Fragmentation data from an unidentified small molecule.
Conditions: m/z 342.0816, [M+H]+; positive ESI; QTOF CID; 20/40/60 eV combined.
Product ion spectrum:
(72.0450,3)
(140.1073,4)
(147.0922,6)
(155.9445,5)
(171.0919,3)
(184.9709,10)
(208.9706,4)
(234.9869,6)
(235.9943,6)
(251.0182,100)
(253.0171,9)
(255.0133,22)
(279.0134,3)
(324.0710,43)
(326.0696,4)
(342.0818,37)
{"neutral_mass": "341.0739", "precursor_ion": "C14H21BrN3O2+", "fragments": "324.0710 C14H19BrN3O+, 255.0133 C10H12BrN2O+, 251.0182 C11H12BrN2+, 234.9869 C10H8BrN2+, 184.9709 C6H6BrN2+", "neutral_losses": "H2O (water) to 324.0710", "formula": "C14H20BrN3O2", "rdbe": "6", "groups": "amide, alcohol, aniline nitrogen, pyridine, piperidine, aryl bromide", "smiles": "CN(C)C(=O)CC1(O)CCCN(c2cncc(Br)c2)C1"}
